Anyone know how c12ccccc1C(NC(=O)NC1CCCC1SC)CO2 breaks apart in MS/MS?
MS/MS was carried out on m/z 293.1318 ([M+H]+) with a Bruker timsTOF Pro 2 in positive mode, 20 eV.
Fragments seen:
67.0556 7
84.0811 7
91.0562 7
115.0587 100
117.0506 6
119.0480 24
127.0850 11
132.0819 12
132.0853 6
158.0620 27
173.0398 24
175.0910 10
Ion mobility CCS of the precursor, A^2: 247.5
